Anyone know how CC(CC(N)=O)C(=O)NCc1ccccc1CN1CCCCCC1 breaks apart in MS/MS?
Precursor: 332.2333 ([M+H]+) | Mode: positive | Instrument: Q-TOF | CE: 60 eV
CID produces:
| m/z | rel. int. |
|---|---|
| 77.0392 | 21 |
| 85.0768 | 3 |
| 86.0600 | 2 |
| 91.0548 | 53 |
| 93.0702 | 39 |
| 103.0546 | 8 |
| 105.0705 | 29 |
| 114.0555 | 3 |
| 117.0580 | 10 |
| 118.0660 | 34 |
| 119.0495 | 24 |
| 120.0814 | 45 |
| 128.0498 | 6 |
| 146.0607 | 100 |
CCS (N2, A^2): 178.4
